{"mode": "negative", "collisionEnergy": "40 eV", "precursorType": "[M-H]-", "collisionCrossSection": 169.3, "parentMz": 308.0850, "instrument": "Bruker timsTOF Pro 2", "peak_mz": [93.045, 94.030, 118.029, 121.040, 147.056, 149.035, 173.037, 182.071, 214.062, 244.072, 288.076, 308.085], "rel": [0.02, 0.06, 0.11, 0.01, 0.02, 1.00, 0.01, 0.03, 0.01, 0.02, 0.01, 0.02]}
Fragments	182.071 C11H8N3-, 149.035 C7H5N2O2-, 118.029 C7H4NO-, 94.030 C5H4NO-
Formula	C14H13F2N3O3
Rdbe	9
Groups	amide, phenol, pyridine
Smiles	Cc1ccc(NC(=O)c2cccc(OCC(F)F)n2)c(O)n1
